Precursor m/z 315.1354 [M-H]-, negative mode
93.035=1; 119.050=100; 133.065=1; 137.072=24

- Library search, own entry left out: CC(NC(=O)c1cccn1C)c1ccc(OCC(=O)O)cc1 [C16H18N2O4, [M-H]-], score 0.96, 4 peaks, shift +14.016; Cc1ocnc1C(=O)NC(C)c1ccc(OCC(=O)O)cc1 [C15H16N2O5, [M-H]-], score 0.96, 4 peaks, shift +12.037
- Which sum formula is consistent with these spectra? C17H20N2O4
- 2D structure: Cc1ccc(C(=O)NC(C)c2ccc(OCC(=O)O)cc2)n1C
- Instrument: Bruker timsTOF Pro 2
- Energy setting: 40 eV
- Collision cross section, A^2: 177.6
